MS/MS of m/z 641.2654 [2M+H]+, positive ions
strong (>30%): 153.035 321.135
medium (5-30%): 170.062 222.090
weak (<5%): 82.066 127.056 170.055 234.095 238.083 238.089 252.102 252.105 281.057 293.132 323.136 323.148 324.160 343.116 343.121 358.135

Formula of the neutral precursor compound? C15H17FN4O3. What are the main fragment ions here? 321.135 C15H18FN4O3+; 153.035 C8H6FO2+; 82.066 C5H8N+. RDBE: 9. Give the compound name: 1-(2-fluoro-3-methoxybenzoyl)-3-[(1H-1,2,3-triazol-1-yl)methyl]pyrrolidin-3-ol. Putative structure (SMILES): OC1(Cn2ccnn2)CCN(C(=O)c2cccc(OC)c2F)C1. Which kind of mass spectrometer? Bruker timsTOF Pro 2. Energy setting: 40 eV. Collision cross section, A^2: 240.7.
